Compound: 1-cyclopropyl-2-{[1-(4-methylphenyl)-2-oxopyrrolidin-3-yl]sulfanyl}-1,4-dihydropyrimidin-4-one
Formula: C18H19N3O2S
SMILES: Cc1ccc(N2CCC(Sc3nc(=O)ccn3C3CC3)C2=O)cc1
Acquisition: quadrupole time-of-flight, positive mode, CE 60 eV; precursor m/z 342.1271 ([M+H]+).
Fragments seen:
91.055 : 0.56; 117.058 : 0.20; 118.065 : 0.30; 120.081 : 1.00; 130.066 : 0.39; 131.073 : 0.36; 132.045 : 0.12; 144.081 : 0.11
Ion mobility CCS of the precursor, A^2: 183.9
